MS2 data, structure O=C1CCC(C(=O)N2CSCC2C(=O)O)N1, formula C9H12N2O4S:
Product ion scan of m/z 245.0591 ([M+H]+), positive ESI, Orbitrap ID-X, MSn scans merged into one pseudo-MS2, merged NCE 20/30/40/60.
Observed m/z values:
41.038 / 0.046 = C3H5+
42.034 / 0.031 = C2H4N+
44.049 / 0.083 = C2H6N+
56.049 / 0.160 = C3H6N+
58.995 / 0.527 = C2H3S+
60.986 / 0.041
61.010 / 0.058 = C2H5S+
78.997 / 0.036
84.044 / 0.902 = C4H6NO+
86.990 / 0.047 = C3H3OS+
88.021 / 1.000 = C3H6NS+
134.027 / 0.939 = C4H8NO2S+
188.037 / 0.047 = C7H10NO3S+
199.053 / 0.061 = C8H11N2O2S+
227.048 / 0.132 = C9H11N2O3S+
245.059 / 0.099 = C9H13N2O4S+
